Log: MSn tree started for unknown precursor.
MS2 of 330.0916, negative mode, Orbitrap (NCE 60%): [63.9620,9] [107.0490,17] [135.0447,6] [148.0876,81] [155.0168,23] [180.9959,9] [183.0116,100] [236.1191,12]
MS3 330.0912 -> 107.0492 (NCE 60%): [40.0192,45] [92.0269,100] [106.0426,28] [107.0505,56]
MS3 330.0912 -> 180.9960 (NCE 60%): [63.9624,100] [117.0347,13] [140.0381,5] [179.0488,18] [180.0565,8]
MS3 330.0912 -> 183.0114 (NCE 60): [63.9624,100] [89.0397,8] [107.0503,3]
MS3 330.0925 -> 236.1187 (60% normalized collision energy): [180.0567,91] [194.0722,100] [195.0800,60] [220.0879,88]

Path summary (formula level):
C16H16N3O3S- -(C11H11O3S)-> C5H5N3-
C16H16N3O3S- -(C8H11N3)-> C8H5O3S-
C16H16N3O3S- -(C8H9N3)-> C8H7O3S-
{"adduct": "[M-H]-", "formula": "C16H17N3O3S", "name": "N-[2-(cyclopropylmethyl)pyrimidin-5-yl]-1,3-dihydro-2-benzofuran-5-sulfonamide", "smiles": "O=S(=O)(Nc1cnc(CC2CC2)nc1)c1ccc2c(c1)COC2"}
